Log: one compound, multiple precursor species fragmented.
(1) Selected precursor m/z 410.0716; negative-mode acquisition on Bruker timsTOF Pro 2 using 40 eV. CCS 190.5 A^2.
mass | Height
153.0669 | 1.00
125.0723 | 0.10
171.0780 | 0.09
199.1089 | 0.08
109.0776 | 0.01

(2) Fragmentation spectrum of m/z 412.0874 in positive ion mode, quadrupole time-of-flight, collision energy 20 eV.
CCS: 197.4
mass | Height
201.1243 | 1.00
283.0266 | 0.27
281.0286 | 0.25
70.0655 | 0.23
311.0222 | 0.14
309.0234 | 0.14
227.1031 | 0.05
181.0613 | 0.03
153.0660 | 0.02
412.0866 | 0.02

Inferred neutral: 411.0789 from 410.0716 as [M-H]-; 411.0801 from 412.0874 as [M+H]+
Q: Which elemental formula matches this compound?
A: C17H22BrN3O4
Q: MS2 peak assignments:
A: from the [M-H]- precursor, 199.1089 C9H15N2O3-; 171.0780 C7H11N2O3-; 153.0669 C7H9N2O2-; 125.0723 C6H9N2O-
Q: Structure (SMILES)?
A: CCOC(=O)CNC(=O)C1CCCN1C(=O)NCc1cccc(Br)c1
Q: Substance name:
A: ethyl 2-{[(2S)-1-{[(3-bromophenyl)methyl]carbamoyl}pyrrolidin-2-yl]formamido}acetate
